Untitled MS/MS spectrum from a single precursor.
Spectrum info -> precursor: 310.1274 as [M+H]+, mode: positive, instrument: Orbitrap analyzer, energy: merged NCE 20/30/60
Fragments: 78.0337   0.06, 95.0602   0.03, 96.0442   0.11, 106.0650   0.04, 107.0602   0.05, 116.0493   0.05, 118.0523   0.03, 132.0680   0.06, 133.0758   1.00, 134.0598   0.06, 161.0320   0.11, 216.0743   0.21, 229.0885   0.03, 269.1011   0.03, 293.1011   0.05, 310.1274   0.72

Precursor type [M+H]+; M(neutral) = 310.1274 - 1.0073 = 309.1201 Da.
12 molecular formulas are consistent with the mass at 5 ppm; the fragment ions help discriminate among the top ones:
C14H14F3N5 0.0 ppm, 91%
C9H20N5O5P -0.3 ppm, 36%
C9H20FN7S2 -1.4 ppm, 29%
C15H19NO6 -3.6 ppm, 23%
C11H15F4N5O -3.7 ppm, 92%
Candidate C14H14F3N5 preferred (0.0 ppm, RDBE 9); candidates such as C11H15F4N5O achieve the same coverage only with more heteroatom kinds.
Explained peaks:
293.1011 C14H12F3N4+, loss of ammonia (H3N)
216.0743 C9H9F3N3+, loss of C5H6N2
161.0320 C6H4F3N2+, loss of C8H11N3
133.0758 C8H9N2+, loss of C6H6F3N3
116.0493 C8H6N+, loss of C6H9F3N4
107.0602 C6H7N2+, loss of C8H8F3N3
78.0337 C5H4N+, loss of C9H11F3N4
Assign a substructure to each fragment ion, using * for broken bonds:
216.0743 *CC(C*)Nc1cc(C(F)(F)F)nc(C)n1
161.0320 *c1cc(C(F)(F)F)nc(C)n1
133.0758 *C1CN(c2ccccn2)C1
78.0337 *c1ccccn1
Best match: Cc1nc(NC2CN(c3ccccn3)C2)cc(C(F)(F)F)n1 [C14H14F3N5]
